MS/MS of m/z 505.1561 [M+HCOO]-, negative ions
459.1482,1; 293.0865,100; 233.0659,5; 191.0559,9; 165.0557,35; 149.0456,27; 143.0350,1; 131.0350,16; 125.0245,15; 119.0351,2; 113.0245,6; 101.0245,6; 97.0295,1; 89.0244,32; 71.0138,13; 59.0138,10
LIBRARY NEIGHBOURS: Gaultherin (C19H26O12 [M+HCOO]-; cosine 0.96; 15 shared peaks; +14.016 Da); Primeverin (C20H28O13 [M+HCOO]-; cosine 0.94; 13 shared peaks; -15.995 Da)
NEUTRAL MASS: 460.1581
CANDIDATE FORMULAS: C20H28O12 (-0.4 ppm), C19H29ClF4N2O2S (+1.0 ppm), C17H28F4N4O2S2 (-2.4 ppm), C13H25FN6O11 (+3.0 ppm), C18H33FO8S2 (-4.8 ppm); 143 CHNOPSFCl formulas within 5 ppm
FORMULA: C20H28O12
FRAGMENTS: 191.0559 C7H11O6-, 165.0557 C9H9O3-, 149.0456 C5H9O5-, 131.0350 C5H7O4-, 125.0245 C6H5O3-, 89.0244 C3H5O3-, 71.0138 C3H3O2-, 59.0138 C2H3O2-
CLASS: Organooxygen compounds / Carbohydrates and carbohydrate conjugates
GROUPS: ketone; alcohol; methoxy; glycoside; benzene ring
NAME: Neolloydosin
SMILES: COc1cc(C(C)=O)ccc1OC1OC(COC2OCC(O)C(O)C2O)C(O)C(O)C1O
INSTRUMENT: Orbitrap ID-X
COLLISION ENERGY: NCE 20%
